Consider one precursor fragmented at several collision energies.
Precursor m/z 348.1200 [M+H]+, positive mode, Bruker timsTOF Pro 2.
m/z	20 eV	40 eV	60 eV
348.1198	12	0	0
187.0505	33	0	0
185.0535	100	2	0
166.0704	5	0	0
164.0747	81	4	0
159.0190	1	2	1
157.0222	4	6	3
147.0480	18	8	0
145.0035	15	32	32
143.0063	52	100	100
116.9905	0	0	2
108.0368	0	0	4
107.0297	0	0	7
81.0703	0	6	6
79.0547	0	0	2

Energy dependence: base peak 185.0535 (C10H11ClF+) at low CE -> 143.0063 (C7H5ClF+) at high CE.
Assign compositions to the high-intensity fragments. 185.0535 C10H11ClF+, 164.0747 C6H14NO2S+, 147.0480 C6H11O2S+, 143.0063 C7H5ClF+. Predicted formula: C16H23ClFNO2S. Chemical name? 4-({[1-(4-chloro-2-fluorophenyl)-2-methylpropyl]amino}methyl)-1lambda6-thiane-1,1-dione. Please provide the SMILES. CC(C)C(NCC1CCS(=O)(=O)CC1)c1ccc(Cl)cc1F.
